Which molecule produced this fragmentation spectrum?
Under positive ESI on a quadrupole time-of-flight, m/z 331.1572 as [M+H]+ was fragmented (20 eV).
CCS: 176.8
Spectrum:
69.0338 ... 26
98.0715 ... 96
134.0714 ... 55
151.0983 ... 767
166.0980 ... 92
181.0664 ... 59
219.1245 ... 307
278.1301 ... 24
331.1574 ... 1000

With [M+H]+ as the ion type, we get M = 331.1572 - 1.0073 = 330.1499.
Taking C17H19FN4O2 from the 50 candidates at 10 ppm (+2.2 ppm error, RDBE 10).
Key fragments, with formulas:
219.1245 C11H15N4O+, loss of C6H5FO
181.0664 C10H10FO2+, loss of C7H10N4
166.0980 C8H12N3O+, loss of C9H8FNO
151.0983 C7H11N4+, loss of C10H9FO2
134.0714 C7H8N3+, loss of C10H12FNO2
98.0715 C4H8N3+, loss of C13H12FNO2
Which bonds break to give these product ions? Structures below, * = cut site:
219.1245 *CCCC(=O)Nc1cc(C)nn1CCC#N
181.0664 *C(=O)CCCOc1cccc(F)c1
151.0983 *Nc1cc(C)nn1CCC#N
134.0714 *c1cc(C)nn1CCC#N
ID: Cc1cc(NC(=O)CCCOc2cccc(F)c2)n(CCC#N)n1  FORMULA: C17H19FN4O2
